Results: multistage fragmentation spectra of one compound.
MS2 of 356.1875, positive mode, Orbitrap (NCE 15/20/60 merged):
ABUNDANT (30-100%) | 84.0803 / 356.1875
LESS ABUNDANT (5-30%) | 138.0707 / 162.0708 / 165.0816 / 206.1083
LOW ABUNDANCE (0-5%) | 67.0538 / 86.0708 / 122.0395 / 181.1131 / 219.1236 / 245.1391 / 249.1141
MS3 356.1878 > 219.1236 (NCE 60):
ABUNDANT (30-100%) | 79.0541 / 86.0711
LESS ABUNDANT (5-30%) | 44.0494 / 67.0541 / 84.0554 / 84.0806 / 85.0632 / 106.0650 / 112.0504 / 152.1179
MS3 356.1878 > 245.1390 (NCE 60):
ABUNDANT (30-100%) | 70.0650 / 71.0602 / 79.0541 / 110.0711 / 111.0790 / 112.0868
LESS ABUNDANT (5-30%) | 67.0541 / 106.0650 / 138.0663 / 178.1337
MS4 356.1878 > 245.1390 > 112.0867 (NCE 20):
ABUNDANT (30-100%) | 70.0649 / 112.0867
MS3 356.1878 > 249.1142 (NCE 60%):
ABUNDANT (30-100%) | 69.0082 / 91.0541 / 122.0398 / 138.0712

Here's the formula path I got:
C19H23FN5O+ -(C8H8FN)-> C11H15N4O+
C19H23FN5O+ -(C6H6FN)-> C13H17N4O+ -(C8H7NO)-> C5H10N3+
C19H23FN5O+ -(C7H9N)-> C12H14FN4O+
Adduct	[M+H]+
Formula	C19H22FN5O
Smiles	N#CC1C(=O)NC(N2CCN(c3ccccc3F)CC2)=NC12CCCC2
Name	7-[4-(2-fluorophenyl)-1-piperazinyl]-9-oxo-6,8-diazaspiro[4.5]dec-7-ene-10-carbonitrile
